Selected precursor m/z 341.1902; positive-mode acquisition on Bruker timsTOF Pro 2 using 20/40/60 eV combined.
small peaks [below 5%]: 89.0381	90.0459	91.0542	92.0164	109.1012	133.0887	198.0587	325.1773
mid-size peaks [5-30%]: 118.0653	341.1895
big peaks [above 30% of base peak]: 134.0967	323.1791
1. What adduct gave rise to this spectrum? [M+H]+
2. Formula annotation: C17H28N2O3S
3. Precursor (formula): C17H29N2O3S+
4. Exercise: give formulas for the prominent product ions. 323.1791 C17H27N2O2S+, 134.0967 C9H12N+, 91.0542 C7H7+
5. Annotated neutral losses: H2O (water) to 323.1791
6. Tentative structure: CC(NCc1ccc(S(=O)(=O)N(C)C)cc1)C1(O)CCCCC1
7. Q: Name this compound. 4-({[1-(1-hydroxycyclohexyl)ethyl]amino}methyl)-N,N-dimethylbenzene-1-sulfonamide
